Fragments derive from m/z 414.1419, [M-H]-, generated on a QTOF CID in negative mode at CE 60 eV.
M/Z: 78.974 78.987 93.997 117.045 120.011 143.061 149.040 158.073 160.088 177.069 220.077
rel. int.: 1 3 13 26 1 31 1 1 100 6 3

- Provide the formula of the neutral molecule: C17H23F2N5O3S
- Tentative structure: CC(NC(=O)CN1CCN(S(C)(=O)=O)CC1)c1nc2ccccc2n1C(F)F
